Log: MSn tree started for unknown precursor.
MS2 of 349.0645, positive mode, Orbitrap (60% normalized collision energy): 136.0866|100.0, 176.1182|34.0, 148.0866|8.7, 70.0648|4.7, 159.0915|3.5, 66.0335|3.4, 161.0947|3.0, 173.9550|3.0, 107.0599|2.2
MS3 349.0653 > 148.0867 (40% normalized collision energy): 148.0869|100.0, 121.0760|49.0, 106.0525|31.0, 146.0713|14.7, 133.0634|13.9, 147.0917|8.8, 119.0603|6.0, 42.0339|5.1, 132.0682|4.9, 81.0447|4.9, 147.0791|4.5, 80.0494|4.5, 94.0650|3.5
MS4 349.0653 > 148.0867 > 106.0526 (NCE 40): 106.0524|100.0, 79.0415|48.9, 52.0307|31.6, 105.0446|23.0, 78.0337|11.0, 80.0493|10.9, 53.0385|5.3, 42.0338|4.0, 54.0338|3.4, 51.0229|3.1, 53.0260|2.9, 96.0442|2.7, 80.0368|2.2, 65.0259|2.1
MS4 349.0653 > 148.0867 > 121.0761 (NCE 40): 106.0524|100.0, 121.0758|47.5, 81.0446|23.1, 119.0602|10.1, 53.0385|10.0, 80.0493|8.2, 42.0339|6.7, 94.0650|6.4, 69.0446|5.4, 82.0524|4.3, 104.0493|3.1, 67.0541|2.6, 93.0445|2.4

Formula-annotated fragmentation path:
C15H18BrN4O+ -(C7H8BrNO)-> C8H10N3+ -(C2H4N)-> C6H6N2+
C15H18BrN4O+ -(C7H8BrNO)-> C8H10N3+ -(CHN)-> C7H9N2+
1. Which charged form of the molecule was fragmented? [M+H]+
2. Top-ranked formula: C15H17BrN4O
3. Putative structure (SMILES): Cc1ncnc(N2CCC(Oc3ccncc3Br)C2)c1C
4. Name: 4-{3-[(3-bromopyridin-4-yl)oxy]pyrrolidin-1-yl}-5,6-dimethylpyrimidine
